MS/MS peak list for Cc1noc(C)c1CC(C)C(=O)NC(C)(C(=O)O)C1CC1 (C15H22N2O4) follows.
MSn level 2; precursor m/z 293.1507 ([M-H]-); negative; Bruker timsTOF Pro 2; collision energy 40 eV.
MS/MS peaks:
strong (>30%): 97.0659 128.0720
medium (5-30%): 108.0454 120.0824 122.0616 138.0927 140.1094 181.0991
Ion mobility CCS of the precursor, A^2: 172.9
